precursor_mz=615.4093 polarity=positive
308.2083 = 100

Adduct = [2M+H]+
Formula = C15H25N5O2
Fragments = 308.2083 C15H26N5O2+
Instrument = Bruker timsTOF Pro 2
Collision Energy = 20 eV
Ccs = 252.7
